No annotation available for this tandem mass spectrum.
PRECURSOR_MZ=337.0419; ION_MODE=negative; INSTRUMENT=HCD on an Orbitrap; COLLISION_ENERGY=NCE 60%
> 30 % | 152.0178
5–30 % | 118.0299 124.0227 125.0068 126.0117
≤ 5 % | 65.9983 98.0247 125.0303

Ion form [M-H]-; neutral M computed as 337.0419 + 1.0073 = 338.0492.
Elemental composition C15H15ClN2O3S (0.0 ppm, RDBE 9), picked from 62 formulas within 5 ppm.
Peak-by-peak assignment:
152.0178 C7H6NOS-, loss of C8H8ClNO2
126.0117 C6H5ClN-, loss of C9H9NO3S
125.0068 C6H5OS-, loss of C9H9ClN2O2
124.0227 C6H6NS-, loss of C9H8ClNO3
118.0299 C7H4NO-, loss of C8H10ClNO2S
Fragment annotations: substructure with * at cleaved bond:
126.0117 *Nc1cccc(Cl)c1
124.0227 *Nc1sc(C)c(C)c1*
118.0299 *C(=O)Nc1cccc(*)c1
Identified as c1(NC(=O)Nc2cccc(Cl)c2)sc(C)c(C)c1C(=O)OC (molecular formula C15H15ClN2O3S).
A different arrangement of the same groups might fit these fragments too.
